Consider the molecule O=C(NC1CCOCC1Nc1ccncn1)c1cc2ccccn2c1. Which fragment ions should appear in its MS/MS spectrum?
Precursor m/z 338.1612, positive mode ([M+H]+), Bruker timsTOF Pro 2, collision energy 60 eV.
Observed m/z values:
# ABUNDANT (>30%)
116.0500 [C8H6N+], 144.0448 [C9H6NO+]
# LESS ABUNDANT (5-30%)
89.0389
# LOW ABUNDANCE (<5%)
95.0608 [C5H7N2+], 96.0563 [C4H6N3+], 108.0562 [C5H6N3+], 122.0717 [C6H8N3+]
